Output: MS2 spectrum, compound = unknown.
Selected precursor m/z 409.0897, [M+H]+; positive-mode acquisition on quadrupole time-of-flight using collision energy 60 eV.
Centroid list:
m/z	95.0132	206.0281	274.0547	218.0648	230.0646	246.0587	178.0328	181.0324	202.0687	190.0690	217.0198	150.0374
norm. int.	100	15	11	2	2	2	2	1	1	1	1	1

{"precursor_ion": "C18H21N2O5S2+", "formula": "C18H20N2O5S2", "smiles": "O=C(Nc1sc2c(c1C(=O)NC1CCS(=O)(=O)C1)CCCC2)c1ccco1"}
